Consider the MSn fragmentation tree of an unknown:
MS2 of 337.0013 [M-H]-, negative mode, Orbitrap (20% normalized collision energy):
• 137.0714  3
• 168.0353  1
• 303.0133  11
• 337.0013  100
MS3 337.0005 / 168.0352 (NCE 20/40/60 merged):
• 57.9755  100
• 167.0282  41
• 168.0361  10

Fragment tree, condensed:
C14H14BrN2OS-, minus C7H6Br gives C7H8N2OS-
1. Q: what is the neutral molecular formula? C14H15BrN2OS
2. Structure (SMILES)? CCc1c(C)[nH]c(SCc2ccc(Br)cc2)nc1=O
